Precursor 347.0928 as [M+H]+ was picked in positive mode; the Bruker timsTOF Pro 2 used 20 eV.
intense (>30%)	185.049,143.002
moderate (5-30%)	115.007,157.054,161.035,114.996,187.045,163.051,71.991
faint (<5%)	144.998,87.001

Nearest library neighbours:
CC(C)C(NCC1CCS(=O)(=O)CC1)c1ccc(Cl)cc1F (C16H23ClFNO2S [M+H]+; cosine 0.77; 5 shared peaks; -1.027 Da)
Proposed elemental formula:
C14H14N6O3S
Molecular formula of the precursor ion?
C14H15N6O3S+
Q: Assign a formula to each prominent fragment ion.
163.051 C8H7N2O2+, 161.035 C8H5N2O2+, 157.054 C5H9N4S+, 115.007 C2H3N4S+, 114.996 C3H3N2OS+
Give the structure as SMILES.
CC(C)n1nnnc1SCc1nc(-c2ccc3c(c2)OCO3)no1
